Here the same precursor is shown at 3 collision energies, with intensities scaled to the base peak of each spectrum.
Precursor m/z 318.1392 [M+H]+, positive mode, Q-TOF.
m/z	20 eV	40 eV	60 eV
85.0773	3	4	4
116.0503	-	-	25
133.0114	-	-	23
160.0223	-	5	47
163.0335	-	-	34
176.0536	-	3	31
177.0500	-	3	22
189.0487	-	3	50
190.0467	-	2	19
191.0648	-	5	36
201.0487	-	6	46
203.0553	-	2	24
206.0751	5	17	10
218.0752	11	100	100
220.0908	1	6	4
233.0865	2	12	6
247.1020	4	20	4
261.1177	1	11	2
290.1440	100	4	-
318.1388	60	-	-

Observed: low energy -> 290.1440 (C14H20N5S+) base peak; high energy -> 218.0752 (C11H12N3S+) base peak.
Q: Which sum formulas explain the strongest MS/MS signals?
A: 290.1440 C14H20N5S+, 261.1177 C13H17N4S+, 247.1020 C12H15N4S+, 233.0865 C11H13N4S+, 218.0752 C11H12N3S+, 206.0751 C10H12N3S+, 201.0487 C11H9N2S+, 191.0648 C10H11N2S+
Q: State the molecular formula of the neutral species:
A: C15H19N5OS
Q: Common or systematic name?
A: 4-({3-amino-8-thia-4,6-diazatricyclo[7.4.0.0,2,7]trideca-1(9),2,4,6-tetraen-5-yl}methyl)piperazin-2-one
Q: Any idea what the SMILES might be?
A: Nc1nc(CN2CCNC(=O)C2)nc2sc3c(c12)CCCC3
